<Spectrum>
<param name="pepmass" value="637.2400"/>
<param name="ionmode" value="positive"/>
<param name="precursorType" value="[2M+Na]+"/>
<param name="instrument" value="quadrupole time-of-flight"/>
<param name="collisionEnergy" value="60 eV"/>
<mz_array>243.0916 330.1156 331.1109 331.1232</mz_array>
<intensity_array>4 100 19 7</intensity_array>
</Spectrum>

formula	C11H16F3N5O2
